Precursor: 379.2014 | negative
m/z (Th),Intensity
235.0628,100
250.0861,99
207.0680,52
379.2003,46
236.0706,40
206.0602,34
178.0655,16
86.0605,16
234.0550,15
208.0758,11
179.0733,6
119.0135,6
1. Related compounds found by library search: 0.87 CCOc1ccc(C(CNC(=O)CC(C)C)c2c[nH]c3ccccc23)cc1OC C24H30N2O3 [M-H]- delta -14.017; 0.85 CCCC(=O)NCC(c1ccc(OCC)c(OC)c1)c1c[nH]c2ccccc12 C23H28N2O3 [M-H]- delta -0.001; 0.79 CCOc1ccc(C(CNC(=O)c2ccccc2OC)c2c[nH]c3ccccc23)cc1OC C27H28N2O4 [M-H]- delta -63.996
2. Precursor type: [M-H]-
3. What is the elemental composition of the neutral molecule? C23H28N2O3
4. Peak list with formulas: 250.0861 C16H12NO2-, 119.0135 C7H3O2-, 86.0605 C4H8NO-
5. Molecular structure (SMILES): CCOc1ccc(C(CNC(=O)C(C)C)c2c[nH]c3ccccc23)cc1OC
6. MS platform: Orbitrap ID-X, MSn scans merged into one pseudo-MS2
7. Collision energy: stepped or merged NCE 20/40/45/60
